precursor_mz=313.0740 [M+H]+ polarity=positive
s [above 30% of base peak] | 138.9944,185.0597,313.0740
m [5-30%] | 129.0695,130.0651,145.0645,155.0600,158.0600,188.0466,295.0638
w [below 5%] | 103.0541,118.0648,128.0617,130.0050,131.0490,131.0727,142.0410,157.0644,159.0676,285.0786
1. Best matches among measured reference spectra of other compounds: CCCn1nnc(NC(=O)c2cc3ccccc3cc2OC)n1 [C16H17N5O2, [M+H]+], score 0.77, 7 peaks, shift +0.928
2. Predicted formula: C17H13ClN2O2
3. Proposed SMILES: COc1cc2ccccc2cc1C(=O)Nc1ccc(Cl)cn1
4. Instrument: Orbitrap ID-X
5. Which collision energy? stepped or merged NCE 20/30/45/60
